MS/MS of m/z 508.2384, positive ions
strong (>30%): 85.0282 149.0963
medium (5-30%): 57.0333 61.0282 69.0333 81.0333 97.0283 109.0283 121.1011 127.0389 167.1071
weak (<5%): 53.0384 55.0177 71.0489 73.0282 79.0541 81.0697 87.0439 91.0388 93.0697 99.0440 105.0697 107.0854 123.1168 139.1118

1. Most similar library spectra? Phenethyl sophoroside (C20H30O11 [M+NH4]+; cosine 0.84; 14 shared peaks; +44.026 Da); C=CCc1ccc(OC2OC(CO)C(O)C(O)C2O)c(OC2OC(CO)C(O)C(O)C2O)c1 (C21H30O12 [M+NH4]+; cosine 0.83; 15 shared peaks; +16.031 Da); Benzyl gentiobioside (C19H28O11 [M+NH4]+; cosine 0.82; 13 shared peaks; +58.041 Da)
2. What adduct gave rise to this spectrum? [M+NH4]+
3. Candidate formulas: C22H34O12 (-0.9 ppm), C24H37ClF2N2S2 (-1.8 ppm), C26H32ClF5O (-3.3 ppm), C14H35ClN10O3S2 (+4.5 ppm), C14H32F2N10O3S2 (-4.6 ppm); 141 CHNOPSFCl formulas within 5 ppm
4. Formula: C22H34O12
5. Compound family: Organic oxygen compounds > Organooxygen compounds > Carbohydrates and carbohydrate conjugates
6. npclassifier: Terpenoids > Monoterpenoids > Secoiridoid monoterpenoids
7. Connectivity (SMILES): CC1=C(C(=O)OC2OC(COC3OC(CO)C(O)C(O)C3O)C(O)C(O)C2O)C(C)(C)CC=C1
8. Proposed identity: jasminoside R
9. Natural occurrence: Gardenia jasminoides
10. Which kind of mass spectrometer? Orbitrap ID-X
11. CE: 60% (normalized)
